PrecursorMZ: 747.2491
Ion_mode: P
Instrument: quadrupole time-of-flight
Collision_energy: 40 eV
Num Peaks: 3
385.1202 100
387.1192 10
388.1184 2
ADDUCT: [2M+Na]+
FORMULA: C18H22N2O4S
